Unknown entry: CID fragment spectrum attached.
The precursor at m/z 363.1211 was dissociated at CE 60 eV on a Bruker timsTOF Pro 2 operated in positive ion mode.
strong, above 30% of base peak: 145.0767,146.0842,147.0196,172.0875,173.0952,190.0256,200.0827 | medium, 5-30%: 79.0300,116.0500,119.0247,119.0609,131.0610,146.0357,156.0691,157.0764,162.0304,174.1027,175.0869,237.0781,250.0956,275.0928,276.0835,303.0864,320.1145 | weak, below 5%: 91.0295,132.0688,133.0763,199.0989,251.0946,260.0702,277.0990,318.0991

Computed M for [M+H]+: 363.1211 - 1.0073 = 362.1138
Formula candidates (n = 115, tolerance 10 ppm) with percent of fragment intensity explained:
C15H15FN6O4 -0.2 ppm, 96%
C16H19N4O4P -1.6 ppm, 94%
C10H16ClFN10O2 +2.2 ppm, 96%
C18H14N6O3 +3.0 ppm, 98%
best_formula=C18H14N6O3 ppm_error=+3.0 rdbe=15
Assigned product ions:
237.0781 C13H9N4O+, loss of C5H6N2O2
200.0827 C11H10N3O+, loss of C7H5N3O2
190.0256 C8H4N3O3+, loss of C10H11N3
174.1027 C10H12N3+, loss of C8H3N3O3
172.0875 C10H10N3+, loss of C8H5N3O3
157.0764 C10H9N2+, loss of C8H6N4O3
156.0691 C10H8N2+, loss of C8H7N4O3
147.0196 C7H3N2O2+, loss of C11H12N4O
145.0767 C9H9N2+, loss of C9H6N4O3
Substructure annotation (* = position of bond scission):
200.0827 *C(=O)Nc1cccc(-c2nccn2C)c1
190.0256 *C(=O)c1cnc2[nH]c(=O)[nH]c(=O)c2c1
174.1027 *Nc1cccc(-c2nccn2C)c1
172.0875 *Nc1cccc(-c2nccn2C)c1
So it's Cn1ccnc1-c1cccc(NC(=O)c2cnc3[nH]c(=O)[nH]c(=O)c3c2)c1, which fits C18H14N6O3.
